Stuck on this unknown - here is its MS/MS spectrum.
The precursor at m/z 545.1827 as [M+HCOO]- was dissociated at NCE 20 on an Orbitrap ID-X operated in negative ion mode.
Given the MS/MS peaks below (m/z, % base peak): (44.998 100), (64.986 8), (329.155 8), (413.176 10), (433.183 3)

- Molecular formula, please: C25H31F3O5S
- Record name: Fluticasone propionate
- Any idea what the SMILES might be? CCC(=O)OC1(C(=O)SCF)C(C)CC2C3CC(F)C4=CC(=O)C=CC4(C)C3(F)C(O)CC21C
